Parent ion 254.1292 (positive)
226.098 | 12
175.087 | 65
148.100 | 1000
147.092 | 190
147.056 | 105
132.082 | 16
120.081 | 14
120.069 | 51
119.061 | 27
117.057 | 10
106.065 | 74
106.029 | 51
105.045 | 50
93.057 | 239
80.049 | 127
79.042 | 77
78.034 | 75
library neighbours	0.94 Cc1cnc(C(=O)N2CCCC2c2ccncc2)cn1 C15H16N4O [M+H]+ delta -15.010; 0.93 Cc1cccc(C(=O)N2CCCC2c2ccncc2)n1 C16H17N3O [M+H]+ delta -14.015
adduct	[M+H]+
candidate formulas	C7H17ClFN7 (+0.5 ppm), C15H15N3O (+1.6 ppm), C10H15F4N3 (+6.8 ppm), C10H21FNO3P (-9.4 ppm); 10 CHNOPSFCl formulas within 10 ppm
formula	C15H15N3O
fragments	148.100 C9H12N2+; 147.092 C9H11N2+; 147.056 C8H7N2O+; 106.065 C7H8N+; 93.057 C6H7N+; 80.049 C5H6N+; 79.042 C5H5N+; 78.034 C5H4N+
groups	amide; pyridine; pyrrolidine
smiles	O=C(c1ccccn1)N1CCCC1c1ccncc1
instrument	Bruker timsTOF Pro 2
collision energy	40 eV
ccs	160.0
